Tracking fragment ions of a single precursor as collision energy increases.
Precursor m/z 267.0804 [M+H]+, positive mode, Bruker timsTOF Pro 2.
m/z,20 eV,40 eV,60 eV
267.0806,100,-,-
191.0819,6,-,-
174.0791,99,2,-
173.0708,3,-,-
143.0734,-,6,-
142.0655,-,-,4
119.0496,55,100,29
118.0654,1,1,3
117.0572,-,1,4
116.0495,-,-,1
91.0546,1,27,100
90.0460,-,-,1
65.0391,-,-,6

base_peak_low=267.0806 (C12H15N2O3S+); base_peak_high=91.0546 (C7H7+)
1. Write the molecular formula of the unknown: C12H14N2O3S
2. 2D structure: c1(C)ccc(-c2nc(CS(=O)(=O)CC)no2)cc1
